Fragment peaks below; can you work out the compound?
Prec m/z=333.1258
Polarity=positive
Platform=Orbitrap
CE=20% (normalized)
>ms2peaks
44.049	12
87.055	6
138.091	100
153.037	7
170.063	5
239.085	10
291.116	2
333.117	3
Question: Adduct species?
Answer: [M+H]+
Question: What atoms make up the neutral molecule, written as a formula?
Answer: C17H20N2O3S
Question: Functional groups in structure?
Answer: ketone, urea, benzene ring, thiophene
Question: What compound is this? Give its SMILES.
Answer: CC(=O)c1ccc(CCNC(=O)NCCOc2ccccc2)s1
